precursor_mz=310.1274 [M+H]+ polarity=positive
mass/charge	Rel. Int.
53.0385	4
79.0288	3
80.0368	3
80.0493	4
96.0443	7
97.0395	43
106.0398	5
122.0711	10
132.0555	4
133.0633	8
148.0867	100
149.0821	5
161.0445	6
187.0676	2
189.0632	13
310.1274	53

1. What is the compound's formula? C14H14F3N5
2. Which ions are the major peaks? 189.0632 C8H8F3N2+; 149.0821 C7H9N4+; 148.0867 C8H10N3+; 133.0633 C7H7N3+; 122.0711 C6H8N3+
3. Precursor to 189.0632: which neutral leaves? C6H7N3
4. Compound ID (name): 2-{4-[2-(trifluoromethyl)pyridin-4-yl]piperazin-1-yl}pyrimidine
5. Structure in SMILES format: FC(F)(F)c1cc(N2CCN(c3ncccn3)CC2)ccn1
6. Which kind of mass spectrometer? Orbitrap ID-X, MSn scans merged into one pseudo-MS2
7. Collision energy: merged NCE 20/40/45/60
